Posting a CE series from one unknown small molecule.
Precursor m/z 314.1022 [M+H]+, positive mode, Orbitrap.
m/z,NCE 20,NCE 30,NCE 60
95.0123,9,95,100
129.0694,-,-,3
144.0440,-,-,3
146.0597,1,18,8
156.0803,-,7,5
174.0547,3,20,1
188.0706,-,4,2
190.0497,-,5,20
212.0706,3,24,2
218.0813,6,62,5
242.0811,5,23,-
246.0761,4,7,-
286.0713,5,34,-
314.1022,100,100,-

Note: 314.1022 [C17H16NO5+] is the top peak at low CE, replaced by 95.0123 [C5H3O2+] once the energy is high.
1. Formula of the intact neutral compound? C17H15NO5
2. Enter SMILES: CCOC(=O)c1oc2ccc(NC(=O)c3ccco3)cc2c1C
